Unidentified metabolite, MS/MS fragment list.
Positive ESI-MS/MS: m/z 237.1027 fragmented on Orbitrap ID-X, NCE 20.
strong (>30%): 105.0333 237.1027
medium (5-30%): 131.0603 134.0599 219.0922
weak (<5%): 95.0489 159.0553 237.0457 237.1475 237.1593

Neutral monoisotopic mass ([M+H]+): 237.1027 - 1.0073 = 236.0954 Da
5 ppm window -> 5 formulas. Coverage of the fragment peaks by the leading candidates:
C7H14ClFN6 +0.7 ppm, 29%
C15H12N2O +2.0 ppm, 100%
C7H13F5N2O +2.6 ppm, 5%
C12H13FN2O2 -2.9 ppm, 100%
Parsimony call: C15H12N2O (+2.0 ppm, RDBE 11) beats C12H13FN2O2, which covers the fragments equally but needs more heteroatom kinds.
Main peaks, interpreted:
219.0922 C15H11N2+, loss of water (H2O)
159.0553 C9H7N2O+, loss of benzene (C6H6)
131.0603 C8H7N2+, loss of C7H6O
105.0333 C7H5O+, loss of C8H8N2; benzoyl
Top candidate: N-(1H-indol-5-yl)benzamide, C15H12N2O, SMILES N(C(=O)c1ccccc1)c1ccc2[nH]ccc2c1
Chemical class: Indoles and derivatives / Indoles
